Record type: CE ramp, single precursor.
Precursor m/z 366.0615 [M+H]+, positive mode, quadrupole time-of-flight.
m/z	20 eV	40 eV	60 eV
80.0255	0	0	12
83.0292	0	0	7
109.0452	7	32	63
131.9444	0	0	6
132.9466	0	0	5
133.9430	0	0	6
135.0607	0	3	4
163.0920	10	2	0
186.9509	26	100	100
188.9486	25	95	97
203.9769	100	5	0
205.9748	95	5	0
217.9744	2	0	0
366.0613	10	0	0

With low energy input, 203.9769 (C5H7BrN3O+) is the prominent product ion; with high energy input, 186.9509 (C5H4BrN2O+) is.
What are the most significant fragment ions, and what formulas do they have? 203.9769 C5H7BrN3O+; 186.9509 C5H4BrN2O+; 109.0452 C7H6F+. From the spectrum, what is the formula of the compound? C16H17BrFN3O. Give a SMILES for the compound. Cc1n[nH]c(C(=O)NC2(Cc3cccc(F)c3)CCC2)c1Br. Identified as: 4-bromo-N-{1-[(3-fluorophenyl)methyl]cyclobutyl}-3-methyl-1H-pyrazole-5-carboxamide.
